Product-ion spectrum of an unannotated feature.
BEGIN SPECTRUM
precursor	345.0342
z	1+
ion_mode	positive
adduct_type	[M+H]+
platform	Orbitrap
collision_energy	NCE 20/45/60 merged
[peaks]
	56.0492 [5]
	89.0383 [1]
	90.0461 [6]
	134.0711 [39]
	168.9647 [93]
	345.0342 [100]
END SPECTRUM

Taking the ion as [M+H]+, the neutral mass is 345.0342 - 1.0073 = 344.0269 Da.
Allowing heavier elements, C15H13BrN4O fits at -1.0 ppm (RDBE 11).
Proposed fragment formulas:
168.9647 C7H6Br+, loss of C8H8N4O
134.0711 C7H8N3+, loss of C8H6BrNO
90.0461 C7H6+, loss of C8H8BrN4O
Cleaved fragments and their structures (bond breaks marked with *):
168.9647 *Cc1ccc(Br)cc1
134.0711 *c1ccc2nc(C)cn2n1
90.0461 *Cc1ccc(*)cc1
Everything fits Cc1cn2nc(C(=O)NCc3ccc(Br)cc3)ccc2n1, a C15H13BrN4O molecule.
